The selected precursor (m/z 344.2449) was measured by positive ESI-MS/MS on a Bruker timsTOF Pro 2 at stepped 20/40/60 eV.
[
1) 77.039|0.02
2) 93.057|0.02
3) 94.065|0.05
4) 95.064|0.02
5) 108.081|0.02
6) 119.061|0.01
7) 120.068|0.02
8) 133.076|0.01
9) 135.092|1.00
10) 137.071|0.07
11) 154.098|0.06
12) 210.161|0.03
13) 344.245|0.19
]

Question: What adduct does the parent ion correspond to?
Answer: [M+H]+
Question: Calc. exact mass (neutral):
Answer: 343.2372
Question: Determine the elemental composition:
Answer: C19H29N5O
Question: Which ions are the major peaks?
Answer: 154.098 C7H12N3O+; 137.071 C7H9N2O+; 135.092 C8H11N2+
Question: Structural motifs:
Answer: amide; pyrazole
Question: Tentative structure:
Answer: CC(C)c1cc(C(=O)NC2CCCc3c2cnn3C)nn1C(C)(C)C
